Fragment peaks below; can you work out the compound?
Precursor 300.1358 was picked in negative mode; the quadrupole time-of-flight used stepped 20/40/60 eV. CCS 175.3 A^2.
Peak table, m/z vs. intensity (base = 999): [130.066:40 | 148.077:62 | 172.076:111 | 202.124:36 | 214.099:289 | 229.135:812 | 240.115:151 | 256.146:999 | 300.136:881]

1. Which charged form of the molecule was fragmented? [M-H]-
2. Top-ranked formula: C16H19N3O3
3. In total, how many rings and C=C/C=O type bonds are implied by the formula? 9
4. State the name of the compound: 2-[4-(3,5-dimethylbenzamido)-1H-pyrazol-1-yl]-2-methylpropanoic acid
5. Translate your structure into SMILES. Cc1cc(C)cc(C(=O)Nc2cnn(C(C)(C)C(=O)O)c2)c1
